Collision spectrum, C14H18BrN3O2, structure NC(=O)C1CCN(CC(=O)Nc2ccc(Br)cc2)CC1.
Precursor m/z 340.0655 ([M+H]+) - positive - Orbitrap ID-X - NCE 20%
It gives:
    Ion m/z  norm. int.  annotation
-----------------------------------
   323.0401       1.000 C14H16BrN2O2+
   141.1022       0.602   C7H13N2O+
   340.0665       0.529 C14H19BrN3O2+
   124.0756       0.079    C7H10NO+
   295.0454       0.052 C13H16BrN2O+
